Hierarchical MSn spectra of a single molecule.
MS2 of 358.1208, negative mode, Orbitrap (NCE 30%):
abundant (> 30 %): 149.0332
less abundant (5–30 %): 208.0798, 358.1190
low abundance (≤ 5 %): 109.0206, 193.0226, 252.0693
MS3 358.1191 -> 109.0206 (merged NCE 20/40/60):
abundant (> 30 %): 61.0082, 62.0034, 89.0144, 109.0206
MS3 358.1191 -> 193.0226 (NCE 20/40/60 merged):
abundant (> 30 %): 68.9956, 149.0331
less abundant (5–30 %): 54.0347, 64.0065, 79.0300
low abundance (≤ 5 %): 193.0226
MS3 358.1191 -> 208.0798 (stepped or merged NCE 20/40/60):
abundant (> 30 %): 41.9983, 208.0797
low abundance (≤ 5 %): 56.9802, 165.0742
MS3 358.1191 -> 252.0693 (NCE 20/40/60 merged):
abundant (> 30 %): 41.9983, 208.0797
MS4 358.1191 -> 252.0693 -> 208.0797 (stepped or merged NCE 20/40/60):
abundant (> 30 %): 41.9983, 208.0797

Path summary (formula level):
C16H19F3N3OS- -(C11H17F2NOS)-> C5H2FN2-
C16H19F3N3OS- -(C5H5F3N2)-> C11H14NOS-
Question: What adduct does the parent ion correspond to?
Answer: [M-H]-
Question: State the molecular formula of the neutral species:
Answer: C16H20F3N3OS
Question: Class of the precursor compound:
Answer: Azoles / Pyrazoles
Question: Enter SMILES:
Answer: CC(C)CC(C)c1sccc1NC(=O)c1cn(C)nc1C(F)(F)F
Question: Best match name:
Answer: Penthiopyrad
